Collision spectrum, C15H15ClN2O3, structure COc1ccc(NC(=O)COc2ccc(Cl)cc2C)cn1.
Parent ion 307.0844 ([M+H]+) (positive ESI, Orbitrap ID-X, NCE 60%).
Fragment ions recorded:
BEGIN PEAKS
80.049 | 0.09
95.060 | 0.15
108.044 | 0.20
109.039 | 0.23
110.047 | 0.03
122.047 | 0.02
123.055 | 0.29
123.067 | 0.06
124.063 | 0.39
135.055 | 0.04
137.071 | 0.11
150.042 | 0.14
151.050 | 0.68
165.066 | 1.00
END PEAKS
